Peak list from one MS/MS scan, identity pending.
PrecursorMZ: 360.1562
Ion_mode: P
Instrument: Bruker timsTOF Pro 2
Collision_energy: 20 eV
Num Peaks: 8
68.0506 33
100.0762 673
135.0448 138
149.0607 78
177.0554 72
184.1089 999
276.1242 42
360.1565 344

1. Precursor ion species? [M+H]+
2. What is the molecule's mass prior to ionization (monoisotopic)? 359.1481
3. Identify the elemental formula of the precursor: C18H22N3O5+
4. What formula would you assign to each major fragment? 184.1089 C8H14N3O2+, 177.0554 C10H9O3+, 149.0607 C9H9O2+, 135.0448 C8H7O2+, 100.0762 C5H10NO+
5. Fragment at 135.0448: C8H7O2+
6. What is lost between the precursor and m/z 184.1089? C10H8O3
7. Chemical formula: C18H21N3O5
8. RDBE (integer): 10
9. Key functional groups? amide; methoxy; benzene ring; pyrrolidine
10. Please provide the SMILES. COC1CC(c2nc(C)no2)N(C(=O)CCc2cccc3c2OCO3)C1
